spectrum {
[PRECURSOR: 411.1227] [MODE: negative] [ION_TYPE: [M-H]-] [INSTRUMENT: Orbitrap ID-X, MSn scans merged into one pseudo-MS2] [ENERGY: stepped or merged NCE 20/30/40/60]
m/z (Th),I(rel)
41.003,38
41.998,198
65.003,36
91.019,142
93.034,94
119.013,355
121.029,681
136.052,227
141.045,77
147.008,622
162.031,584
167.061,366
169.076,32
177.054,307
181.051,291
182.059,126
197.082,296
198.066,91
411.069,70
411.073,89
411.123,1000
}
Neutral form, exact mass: 412.1302. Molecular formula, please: C21H21ClN4O3. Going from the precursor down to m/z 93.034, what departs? C15H15ClN4O2. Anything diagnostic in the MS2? 41.998 = cyanate. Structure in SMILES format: COc1ccc(CC(=O)NN=Cc2c(C)nn(-c3ccccc3)c2Cl)cc1OC.
